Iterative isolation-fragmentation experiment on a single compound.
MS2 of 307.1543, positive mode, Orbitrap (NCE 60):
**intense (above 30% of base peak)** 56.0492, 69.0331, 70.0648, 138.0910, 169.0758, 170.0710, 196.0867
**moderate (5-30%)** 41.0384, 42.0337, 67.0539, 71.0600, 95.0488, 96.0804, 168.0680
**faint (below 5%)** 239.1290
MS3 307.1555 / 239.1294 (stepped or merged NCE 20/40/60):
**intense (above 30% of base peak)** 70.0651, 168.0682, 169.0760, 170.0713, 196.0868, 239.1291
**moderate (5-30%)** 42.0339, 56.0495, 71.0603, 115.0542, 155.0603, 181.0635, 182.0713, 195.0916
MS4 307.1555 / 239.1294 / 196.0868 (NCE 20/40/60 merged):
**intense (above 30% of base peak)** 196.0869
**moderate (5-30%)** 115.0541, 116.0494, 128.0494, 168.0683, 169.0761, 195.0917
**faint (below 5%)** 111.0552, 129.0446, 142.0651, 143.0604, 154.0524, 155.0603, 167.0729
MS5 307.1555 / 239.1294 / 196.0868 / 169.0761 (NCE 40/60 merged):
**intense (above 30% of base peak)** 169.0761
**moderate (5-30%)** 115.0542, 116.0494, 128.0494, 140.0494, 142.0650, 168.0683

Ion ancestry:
C18H19N4O+, minus C4H4O gives C14H15N4+, minus C2H5N gives C12H10N3+, minus CHN gives C11H9N2+
Adduct: [M+H]+
Formula: C18H18N4O
Smiles: N#Cc1cnc2ccccc2c1N1CCN(C(=O)C2CC2)CC1
